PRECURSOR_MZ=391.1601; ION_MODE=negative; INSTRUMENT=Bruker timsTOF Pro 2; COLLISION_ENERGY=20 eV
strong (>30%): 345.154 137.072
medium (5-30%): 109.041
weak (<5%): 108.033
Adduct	[M+HCOO]-
Candidate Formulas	C15H21F3N4O2 (+0.7 ppm), C8H21F3N10S (-1.3 ppm), C18H23FN4S (-2.5 ppm), C8H18F4N10O (+5.1 ppm); 57 CHNOPSFCl formulas within 10 ppm
Formula	C15H21F3N4O2
Fragments	345.154 C15H20F3N4O2-; 137.072 C7H9N2O-; 109.041 C5H5N2O-
Smiles	C(=O)(NCC1CCN(CC(F)(F)F)C1)Nc1cccnc1OCC
